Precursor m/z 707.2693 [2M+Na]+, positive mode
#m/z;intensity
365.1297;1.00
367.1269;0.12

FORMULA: C19H22N2O2S
PRECURSOR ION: C38H44N4NaO4S2+
FRAGMENTS: 365.1297 C19H22N2NaO2S+
INSTRUMENT: Bruker timsTOF Pro 2
COLLISION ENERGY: 20 eV
CCS: 255.3
